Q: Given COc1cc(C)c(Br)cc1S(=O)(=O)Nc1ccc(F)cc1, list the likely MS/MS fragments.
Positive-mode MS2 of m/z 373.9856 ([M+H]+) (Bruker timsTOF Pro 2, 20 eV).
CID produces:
	mz:111.0484 | h:100
	mz:262.9391 | h:68
	mz:110.0410 | h:52
	mz:174.0031 | h:49
	mz:126.0362 | h:17
	mz:198.9747 | h:9
	mz:214.9723 | h:8
	mz:214.9682 | h:5
	mz:91.0566 | h:5
	mz:170.9791 | h:5
	mz:92.0617 | h:4
	mz:91.0536 | h:3
	mz:119.0497 | h:3
CCS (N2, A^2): 169.3
